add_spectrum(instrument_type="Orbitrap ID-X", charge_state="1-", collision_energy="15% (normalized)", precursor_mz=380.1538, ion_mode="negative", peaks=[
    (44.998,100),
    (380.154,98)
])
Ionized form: [M+Cl]-. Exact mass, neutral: 345.1853. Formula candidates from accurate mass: C11H28FN5O4S (-0.6 ppm), C19H24FN3O2 (-2.5 ppm), C17H23F4N3 (+4.6 ppm); 19 CHNOPSFCl formulas within 5 ppm. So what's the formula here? C19H24FN3O2. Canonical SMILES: Cn1cc(-c2ccc(F)c(C(=O)NCC3(C)CCCCC3O)c2)cn1.
